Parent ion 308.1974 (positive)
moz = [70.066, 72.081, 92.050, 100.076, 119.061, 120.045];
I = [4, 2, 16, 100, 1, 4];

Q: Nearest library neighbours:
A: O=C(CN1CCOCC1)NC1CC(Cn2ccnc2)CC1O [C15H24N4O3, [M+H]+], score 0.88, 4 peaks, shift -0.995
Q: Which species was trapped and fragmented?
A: [M+H]+
Q: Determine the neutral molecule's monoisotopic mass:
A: 307.1896
Q: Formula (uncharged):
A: C16H25N3O3
Q: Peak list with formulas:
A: 120.045 C7H6NO+, 100.076 C5H10NO+, 92.050 C6H6N+, 70.066 C4H8N+
Q: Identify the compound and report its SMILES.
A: CC(NC(=O)c1ccc(CN2CCOCC2)cn1)C(C)(C)O
Q: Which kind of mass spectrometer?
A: Bruker timsTOF Pro 2
Q: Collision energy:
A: 60 eV
Q: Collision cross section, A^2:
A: 182.3
